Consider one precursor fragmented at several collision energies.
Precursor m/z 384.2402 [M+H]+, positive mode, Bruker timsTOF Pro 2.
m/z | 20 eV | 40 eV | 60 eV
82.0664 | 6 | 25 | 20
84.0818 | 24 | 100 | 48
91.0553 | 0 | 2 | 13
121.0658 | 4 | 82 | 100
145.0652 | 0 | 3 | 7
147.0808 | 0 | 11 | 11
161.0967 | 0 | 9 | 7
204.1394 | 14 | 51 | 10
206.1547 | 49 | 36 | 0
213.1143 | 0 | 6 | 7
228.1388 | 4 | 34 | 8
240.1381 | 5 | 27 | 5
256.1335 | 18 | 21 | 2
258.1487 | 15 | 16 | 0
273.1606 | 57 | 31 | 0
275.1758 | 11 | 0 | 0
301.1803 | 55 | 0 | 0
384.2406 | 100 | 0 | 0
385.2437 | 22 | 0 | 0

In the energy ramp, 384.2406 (C21H30N5O2+) starts as the base peak and 121.0658 (C8H9O+) ends as it.
Q: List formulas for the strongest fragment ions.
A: 206.1547 C13H20NO+, 121.0658 C8H9O+, 91.0553 C7H7+
Q: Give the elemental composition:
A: C21H29N5O2
Q: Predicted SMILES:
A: COc1ccc(CC2CCCCN2C(=O)c2cn(C3CCNCC3)nn2)cc1
